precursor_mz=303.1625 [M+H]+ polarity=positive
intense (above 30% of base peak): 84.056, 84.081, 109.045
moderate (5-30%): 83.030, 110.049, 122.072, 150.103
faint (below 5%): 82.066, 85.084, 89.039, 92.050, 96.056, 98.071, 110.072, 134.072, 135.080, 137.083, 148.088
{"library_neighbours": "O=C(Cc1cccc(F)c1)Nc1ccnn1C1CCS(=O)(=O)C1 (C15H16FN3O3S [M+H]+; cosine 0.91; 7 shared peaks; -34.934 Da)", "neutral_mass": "302.1543", "formula": "C16H19FN4O", "fragments": "109.045 C7H6F+; 84.081 C5H10N+; 84.056 C3H6N3+", "diagnostic_ions": "109.045 = fluorobenzyl; 84.081 = tetrahydropyridinium (piperidine type)", "smiles": "Cc1nc(C2CCCCN2C(=O)Cc2ccccc2F)n[nH]1", "instrument": "Bruker timsTOF Pro 2", "collision_energy": "60 eV", "ccs": "168.5"}
